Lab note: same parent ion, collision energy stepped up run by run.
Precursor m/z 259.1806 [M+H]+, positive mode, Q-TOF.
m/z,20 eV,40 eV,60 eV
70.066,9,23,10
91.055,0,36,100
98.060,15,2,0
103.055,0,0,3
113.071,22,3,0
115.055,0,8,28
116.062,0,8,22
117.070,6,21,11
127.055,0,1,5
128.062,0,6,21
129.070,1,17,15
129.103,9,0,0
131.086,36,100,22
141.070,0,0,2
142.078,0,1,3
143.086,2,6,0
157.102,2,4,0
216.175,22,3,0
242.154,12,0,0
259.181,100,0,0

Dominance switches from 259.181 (C16H23N2O+) to 91.055 (C7H7+) across the collision energy range.
Determine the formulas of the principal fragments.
242.154 C16H20NO+, 216.175 C15H22N+, 131.086 C10H11+, 129.070 C10H9+, 128.062 C10H8+, 117.070 C9H9+, 116.062 C9H8+, 115.055 C9H7+
Candidate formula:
C16H22N2O
Structure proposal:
NC(=O)N1CCCC1CC1CCCc2ccccc21
